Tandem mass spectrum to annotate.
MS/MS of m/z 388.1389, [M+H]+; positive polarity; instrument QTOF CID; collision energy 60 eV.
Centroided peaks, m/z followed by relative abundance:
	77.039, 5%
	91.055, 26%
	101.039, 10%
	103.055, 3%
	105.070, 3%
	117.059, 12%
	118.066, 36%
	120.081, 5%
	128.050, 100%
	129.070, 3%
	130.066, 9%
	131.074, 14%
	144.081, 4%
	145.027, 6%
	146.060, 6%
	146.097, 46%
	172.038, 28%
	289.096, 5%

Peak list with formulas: 146.060 C9H8NO+; 145.027 C7H4F3+; 128.050 C9H6N+; 118.066 C8H8N+; 77.039 C6H5+. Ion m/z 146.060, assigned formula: C9H8NO+. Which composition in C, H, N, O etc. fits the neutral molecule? C19H16F3N5O. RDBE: 13. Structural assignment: CC(C(=O)N1CCc2ccccc21)n1nnc(-c2cccc(C(F)(F)F)c2)n1.
